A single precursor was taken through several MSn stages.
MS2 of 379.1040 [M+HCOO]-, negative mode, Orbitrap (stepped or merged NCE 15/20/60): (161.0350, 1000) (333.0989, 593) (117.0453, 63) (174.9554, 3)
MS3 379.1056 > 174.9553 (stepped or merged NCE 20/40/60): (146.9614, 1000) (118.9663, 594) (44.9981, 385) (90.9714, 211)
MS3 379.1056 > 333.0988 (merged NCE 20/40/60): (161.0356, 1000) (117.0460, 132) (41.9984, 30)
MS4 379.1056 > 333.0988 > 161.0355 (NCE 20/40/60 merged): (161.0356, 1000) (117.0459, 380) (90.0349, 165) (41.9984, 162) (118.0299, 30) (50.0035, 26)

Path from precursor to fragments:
C19H15N4O5- -(CH2O2)-> C18H13N4O3- -(C10H8N2O)-> C8H5N2O2-
1. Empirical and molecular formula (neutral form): C18H14N4O3
2. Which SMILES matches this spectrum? c1(C#N)ccc(C(C)NC(=O)Nc2ccc3c(c2)C(=O)NC3=O)cc1
